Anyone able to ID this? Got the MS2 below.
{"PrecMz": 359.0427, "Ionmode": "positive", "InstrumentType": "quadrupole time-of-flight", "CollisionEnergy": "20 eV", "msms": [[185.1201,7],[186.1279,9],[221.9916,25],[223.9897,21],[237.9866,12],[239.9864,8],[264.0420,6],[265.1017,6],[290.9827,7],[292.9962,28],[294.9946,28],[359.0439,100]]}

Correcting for [M+H]+, the parent compound comes out at 359.0427 - 1.0073 = 358.0354 Da.
Elemental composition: C14H19BrN2O2S, +1.0 ppm, RDBE 6.
Given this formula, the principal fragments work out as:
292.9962 C9H14BrN2O2S+, loss of C5H6
265.1017 C13H17N2O2S+, loss of CH3Br
Pieces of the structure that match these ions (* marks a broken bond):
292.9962 *N(C)S(=O)(=O)c1cc(N(C)C)ccc1Br
Answer: C14H19BrN2O2S, C#CC(C)(C)N(C)S(=O)(=O)c1cc(N(C)C)ccc1Br
Caveat: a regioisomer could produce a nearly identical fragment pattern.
